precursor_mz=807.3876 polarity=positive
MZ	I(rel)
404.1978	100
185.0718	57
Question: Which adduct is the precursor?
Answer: [2M+H]+
Question: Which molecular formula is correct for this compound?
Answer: C24H25N3O3
Question: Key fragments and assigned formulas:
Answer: 404.1978 C24H26N3O3+, 185.0718 C11H9N2O+
Question: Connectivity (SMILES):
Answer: COC(=O)C1(c2ccccc2)CCN(C(=O)c2cn(-c3ccccc3)nc2C)CC1
Question: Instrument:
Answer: Bruker timsTOF Pro 2
Question: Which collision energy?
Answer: 40 eV
Question: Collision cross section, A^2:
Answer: 286.3
